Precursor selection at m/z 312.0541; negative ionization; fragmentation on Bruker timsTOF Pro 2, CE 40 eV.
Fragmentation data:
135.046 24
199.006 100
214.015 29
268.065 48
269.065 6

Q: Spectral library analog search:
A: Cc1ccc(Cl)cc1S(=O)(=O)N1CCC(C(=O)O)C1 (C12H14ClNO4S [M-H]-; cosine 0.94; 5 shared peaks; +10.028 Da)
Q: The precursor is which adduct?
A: [M-H]-
Q: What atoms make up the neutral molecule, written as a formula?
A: C13H15NO6S
Q: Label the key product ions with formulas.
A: 268.065 C12H14NO4S-; 199.006 C8H7O4S-; 135.046 C8H7O2-
Q: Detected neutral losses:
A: CO2 (carbon dioxide) to 268.065
Q: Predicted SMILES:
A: O=C(O)C1CCN(S(=O)(=O)c2ccc3c(c2)OCCO3)C1
